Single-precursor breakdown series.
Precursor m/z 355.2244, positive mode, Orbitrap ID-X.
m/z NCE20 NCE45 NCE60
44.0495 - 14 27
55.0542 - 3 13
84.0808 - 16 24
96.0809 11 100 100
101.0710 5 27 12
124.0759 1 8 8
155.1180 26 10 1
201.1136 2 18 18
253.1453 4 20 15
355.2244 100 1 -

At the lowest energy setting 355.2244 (C19H27N6O+) is the base peak; at the highest, 96.0809 (C6H10N+) is.
{"adduct": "[M+H]+", "formula": "C19H26N6O", "smiles": "CCc1cc(NC2CCN(CC(=O)NC)CC2)nc(-c2ccncc2)n1"}
